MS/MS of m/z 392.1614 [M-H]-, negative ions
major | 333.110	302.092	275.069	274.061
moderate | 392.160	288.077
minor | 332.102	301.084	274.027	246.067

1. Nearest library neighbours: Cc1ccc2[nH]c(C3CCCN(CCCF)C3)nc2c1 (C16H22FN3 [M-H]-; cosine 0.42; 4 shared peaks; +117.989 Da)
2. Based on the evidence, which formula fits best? C22H23N3O4
3. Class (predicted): Benzodiazines
4. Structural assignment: C#Cc1cccc(Nc2ncnc3cc(OCCOC)c(OCCOC)cc23)c1
5. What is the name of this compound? Erlotinib
6. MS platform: Orbitrap ID-X
7. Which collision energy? NCE 30
